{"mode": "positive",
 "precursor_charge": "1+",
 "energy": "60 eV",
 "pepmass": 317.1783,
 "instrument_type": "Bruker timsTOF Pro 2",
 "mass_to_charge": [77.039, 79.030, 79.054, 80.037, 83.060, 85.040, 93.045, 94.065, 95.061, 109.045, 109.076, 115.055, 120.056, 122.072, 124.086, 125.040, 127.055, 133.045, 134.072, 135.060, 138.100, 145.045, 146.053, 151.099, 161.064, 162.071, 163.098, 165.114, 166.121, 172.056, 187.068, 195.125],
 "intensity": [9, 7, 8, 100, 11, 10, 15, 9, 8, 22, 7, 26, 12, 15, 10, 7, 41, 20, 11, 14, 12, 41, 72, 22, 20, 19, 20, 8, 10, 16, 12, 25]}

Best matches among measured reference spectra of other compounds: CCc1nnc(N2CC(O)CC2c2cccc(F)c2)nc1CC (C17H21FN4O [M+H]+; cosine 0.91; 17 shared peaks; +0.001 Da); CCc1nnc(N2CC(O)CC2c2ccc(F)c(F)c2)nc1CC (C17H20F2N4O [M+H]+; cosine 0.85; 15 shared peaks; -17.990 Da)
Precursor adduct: [M+H]+
Which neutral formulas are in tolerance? C17H21FN4O (+3.4 ppm), C17H24N4S (-3.6 ppm), C17H29FS2 (+4.9 ppm), C12H21F5N4 (+7.5 ppm); 24 CHNOPSFCl formulas within 10 ppm
Which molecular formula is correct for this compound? C17H21FN4O
Write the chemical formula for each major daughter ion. 146.053 C10H7F+, 145.045 C10H6F+, 127.055 C10H7+
Diagnostic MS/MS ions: 109.045 = fluorobenzyl
Q: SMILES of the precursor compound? CCc1nnc(N2CC(O)CC2c2ccc(F)cc2)nc1CC
